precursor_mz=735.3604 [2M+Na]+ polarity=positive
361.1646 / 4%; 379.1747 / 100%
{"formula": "C19H24N4O3", "instrument": "Bruker timsTOF Pro 2", "collision_energy": "60 eV", "ccs": "265.2"}
